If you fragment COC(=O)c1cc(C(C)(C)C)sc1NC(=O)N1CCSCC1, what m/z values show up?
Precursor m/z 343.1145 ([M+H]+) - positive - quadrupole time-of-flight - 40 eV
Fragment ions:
abundant (30-100%) at m/z 208.0435 / 130.0325.
less abundant (5-30%) at m/z 104.0532 / 87.0265 / 210.0402 / 70.0291.
low abundance (0-5%) at m/z 102.0012 / 165.0245.
Collision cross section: 184.8
